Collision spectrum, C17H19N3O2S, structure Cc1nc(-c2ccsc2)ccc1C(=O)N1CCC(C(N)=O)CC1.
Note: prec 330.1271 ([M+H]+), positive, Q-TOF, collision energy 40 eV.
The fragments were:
202.0330   100; 174.0381   59; 204.0486   19; 330.1275   10; 147.0269   6; 204.0293   5; 173.0307   3; 176.0346   3; 176.0531   2
